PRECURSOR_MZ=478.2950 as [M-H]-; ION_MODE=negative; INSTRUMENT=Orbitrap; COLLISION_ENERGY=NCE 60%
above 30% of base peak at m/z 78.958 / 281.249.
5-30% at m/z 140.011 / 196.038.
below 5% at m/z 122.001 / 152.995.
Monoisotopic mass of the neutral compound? 479.3012
Give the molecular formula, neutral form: C23H46NO7P
Assign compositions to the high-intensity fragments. 281.249 C18H33O2-; 196.038 C5H11NO5P-; 152.995 C3H6O5P-; 140.011 C2H7NO4P-; 78.958 O3P-
Structure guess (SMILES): CCCCCCCCC=CCCCCCCCC(=O)OCC(O)COP(=O)(O)OCCN
What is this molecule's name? LPE 18:1
